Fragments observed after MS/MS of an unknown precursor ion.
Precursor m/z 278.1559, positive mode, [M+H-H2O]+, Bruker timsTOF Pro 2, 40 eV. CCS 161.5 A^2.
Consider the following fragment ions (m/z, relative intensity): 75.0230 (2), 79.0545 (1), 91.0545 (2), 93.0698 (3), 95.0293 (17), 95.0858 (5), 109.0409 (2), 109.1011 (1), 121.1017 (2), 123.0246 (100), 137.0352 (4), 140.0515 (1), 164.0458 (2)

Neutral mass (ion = [M+H-H2O]+): 278.1559 + 17.0033 = 295.1592 Da.
18 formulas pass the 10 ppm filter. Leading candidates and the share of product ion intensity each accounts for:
C9H22FN7OS +0.4 ppm, 95%
C16H22FNO3 +2.8 ppm, 95%
C11H23ClFN5O +5.7 ppm, 82%
C19H21NO2 +6.6 ppm, 82%
C9H19F2N7O2 +8.0 ppm, 24%
Rather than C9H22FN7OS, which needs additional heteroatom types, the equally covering C16H22FNO3 is selected (+2.8 ppm, RDBE 6).
Peak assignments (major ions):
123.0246 C7H4FO+, loss of C9H17NO
95.0858 C7H11+, loss of C9H10FNO2
95.0293 C6H4F+, loss of C10H17NO2
This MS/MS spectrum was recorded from CC(C)(CNC(=O)c1cccc(F)c1)C1(O)CCOCC1, which has the formula C16H22FNO3.
